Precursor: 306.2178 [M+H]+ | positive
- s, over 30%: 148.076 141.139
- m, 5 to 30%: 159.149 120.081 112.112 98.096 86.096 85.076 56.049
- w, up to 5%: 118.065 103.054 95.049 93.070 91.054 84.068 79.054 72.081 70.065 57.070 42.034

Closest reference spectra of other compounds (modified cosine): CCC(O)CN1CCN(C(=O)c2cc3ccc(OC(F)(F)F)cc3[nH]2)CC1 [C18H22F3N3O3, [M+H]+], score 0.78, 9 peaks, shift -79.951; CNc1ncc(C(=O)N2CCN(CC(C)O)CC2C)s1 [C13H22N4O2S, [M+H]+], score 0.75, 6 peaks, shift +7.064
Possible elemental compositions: C17H27N3O2 (+0.6 ppm), C10H27N9S (-1.6 ppm), C14H28FN3O3 (-3.1 ppm), C12H28ClN7 (+3.4 ppm), C15H32NO3P (-4.8 ppm)
Neutral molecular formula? C17H27N3O2
For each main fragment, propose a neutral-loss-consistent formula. 148.076 C9H10NO+; 141.139 C8H17N2+; 56.049 C3H6N+
Hydrogen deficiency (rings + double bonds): 6
Putative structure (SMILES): CC(C)(O)CN1CCN(C(=O)c2cc3c([nH]2)CCCC3)CC1
MS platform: Orbitrap ID-X
Collision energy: 60% (normalized)
